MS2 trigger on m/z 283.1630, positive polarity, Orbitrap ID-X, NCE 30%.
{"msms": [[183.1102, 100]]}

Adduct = [M+Na]+
Candidate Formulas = C12H24N2O4 (+0.7 ppm), C13H20N6 (-4.5 ppm)
Formula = C12H24N2O4
Precursor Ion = C12H24N2NaO4+
Fragments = 183.1102 C7H16N2NaO2+
Rdbe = 2
Smiles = CON(C)C(=O)C(NC(=O)OC(C)(C)C)C(C)C
